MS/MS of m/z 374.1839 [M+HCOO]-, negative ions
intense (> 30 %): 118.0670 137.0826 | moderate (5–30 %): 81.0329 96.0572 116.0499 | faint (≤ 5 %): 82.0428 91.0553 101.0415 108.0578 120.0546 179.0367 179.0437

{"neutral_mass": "329.1852", "formula": "C17H23N5O2", "precursor_ion": "C18H24N5O4-", "fragments": "137.0826 C6H9N4-, 118.0670 C8H8N-, 116.0499 C8H6N-, 96.0572 C4H6N3-, 81.0329 C5H5O-", "rdbe": "9", "groups": "urea, benzene ring", "smiles": "CCOC(CNC(=O)NC1CCc2ncnn2C1)c1ccccc1", "name": "1-(2-ethoxy-2-phenylethyl)-3-{5H,6H,7H,8H-[1,2,4]triazolo[1,5-a]pyridin-6-yl}urea", "instrument": "Bruker timsTOF Pro 2", "collision_energy": "60 eV", "ccs": "194.3"}
